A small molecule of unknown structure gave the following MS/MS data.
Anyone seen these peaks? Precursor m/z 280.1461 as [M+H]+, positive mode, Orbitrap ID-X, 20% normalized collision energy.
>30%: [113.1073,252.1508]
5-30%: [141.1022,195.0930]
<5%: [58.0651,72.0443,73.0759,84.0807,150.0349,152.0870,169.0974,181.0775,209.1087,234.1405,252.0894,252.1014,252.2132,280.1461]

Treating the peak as [M+H]+ leaves a neutral of 280.1461 - 1.0073 = 279.1388 Da.
5 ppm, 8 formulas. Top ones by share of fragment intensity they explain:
C15H22NO2P 0.0 ppm, 65%
C16H22ClNO -0.6 ppm, 58%
C14H18FN3O2 +1.9 ppm, 99%
C11H19F2N3O3 -2.2 ppm, 33%
C9H19ClFN7 +4.9 ppm, 31%
Since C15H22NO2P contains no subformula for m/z 113.1073, and C14H18FN3O2 yields C6H13N2+, the latter is preferred.
Formula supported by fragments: C14H18FN3O2, +1.9 ppm, RDBE 7.
Working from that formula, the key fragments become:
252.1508 C13H19FN3O+, loss of carbon monoxide (CO)
195.0930 C10H12FN2O+, loss of C4H7NO
141.1022 C7H13N2O+, loss of C7H6FNO
113.1073 C6H13N2+, loss of C8H6FNO2
What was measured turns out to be CCC1C(=O)NCCN1CC(=O)Nc1cccc(F)c1, i.e. C14H18FN3O2.
